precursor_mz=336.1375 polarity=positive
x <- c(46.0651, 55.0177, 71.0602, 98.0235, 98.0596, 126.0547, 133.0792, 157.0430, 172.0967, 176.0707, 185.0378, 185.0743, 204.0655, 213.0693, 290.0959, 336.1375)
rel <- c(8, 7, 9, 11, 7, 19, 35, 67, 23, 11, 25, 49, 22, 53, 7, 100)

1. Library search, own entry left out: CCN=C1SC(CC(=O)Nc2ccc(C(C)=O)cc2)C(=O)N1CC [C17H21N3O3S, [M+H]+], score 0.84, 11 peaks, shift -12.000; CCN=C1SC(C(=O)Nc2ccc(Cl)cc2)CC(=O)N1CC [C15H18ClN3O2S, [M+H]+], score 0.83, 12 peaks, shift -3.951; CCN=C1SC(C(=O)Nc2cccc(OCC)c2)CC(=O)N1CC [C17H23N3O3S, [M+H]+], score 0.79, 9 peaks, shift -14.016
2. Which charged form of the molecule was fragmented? [M+H]+
3. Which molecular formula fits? C16H21N3O3S
4. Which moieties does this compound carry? amide; lactam; methoxy; thioether; benzene ring
5. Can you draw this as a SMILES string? c1cccc(OC)c1NC(=O)C1CC(=O)N(CC)C(=NCC)S1
6. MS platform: Orbitrap ID-X
7. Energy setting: stepped or merged NCE 20/30/60
